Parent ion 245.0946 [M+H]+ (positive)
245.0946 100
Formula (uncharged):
C11H9FN6
What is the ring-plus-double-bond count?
10
Which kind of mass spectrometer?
Orbitrap ID-X
Collision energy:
NCE 20
